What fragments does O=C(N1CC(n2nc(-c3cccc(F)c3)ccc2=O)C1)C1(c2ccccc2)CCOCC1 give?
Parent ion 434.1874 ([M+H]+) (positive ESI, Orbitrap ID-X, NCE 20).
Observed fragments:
<MZ>161.0961 229.0772 234.1153 235.1185 244.1333 246.1036 247.0879 434.1872</MZ>
<rel_int>0.25 0.04 0.10 0.16 0.08 0.03 0.77 1.00</rel_int>
